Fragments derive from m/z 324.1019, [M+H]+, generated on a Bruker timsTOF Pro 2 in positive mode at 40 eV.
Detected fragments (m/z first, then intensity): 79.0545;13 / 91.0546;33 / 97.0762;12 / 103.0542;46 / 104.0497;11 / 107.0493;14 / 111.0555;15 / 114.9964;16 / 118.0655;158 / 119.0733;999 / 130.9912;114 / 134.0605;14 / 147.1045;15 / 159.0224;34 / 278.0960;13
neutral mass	323.0940
precursor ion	C14H18N3O4S+
fragments	159.0224 C5H7N2O2S+, 130.9912 C3H3N2O2S+, 119.0733 C8H9N+, 118.0655 C8H8N+, 103.0542 C8H7+, 91.0546 C7H7+
diagnostic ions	91.0546 = benzyl/tropylium
formula	C14H17N3O4S
groups	carboxylic acid; sulfonamide; benzene ring; pyrazole
smiles	CCn1nccc1S(=O)(=O)NC(Cc1ccccc1)C(=O)O
